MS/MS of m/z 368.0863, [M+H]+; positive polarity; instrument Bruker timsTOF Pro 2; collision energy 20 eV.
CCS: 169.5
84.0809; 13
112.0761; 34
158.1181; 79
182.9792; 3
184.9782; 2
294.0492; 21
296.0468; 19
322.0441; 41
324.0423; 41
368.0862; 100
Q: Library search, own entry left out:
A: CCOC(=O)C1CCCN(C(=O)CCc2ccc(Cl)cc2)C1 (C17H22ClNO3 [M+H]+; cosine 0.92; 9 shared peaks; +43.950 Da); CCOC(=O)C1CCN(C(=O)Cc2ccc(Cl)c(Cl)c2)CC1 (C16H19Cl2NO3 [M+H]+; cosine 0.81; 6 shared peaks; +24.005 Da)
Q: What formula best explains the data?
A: C17H22BrNO3
Q: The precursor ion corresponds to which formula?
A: C17H23BrNO3+
Q: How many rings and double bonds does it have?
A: 7
Q: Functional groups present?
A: ester; amide; benzene ring; piperidine; aryl bromide
Q: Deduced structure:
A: CCOC(=O)C1CCCN(C(=O)CCc2cccc(Br)c2)C1
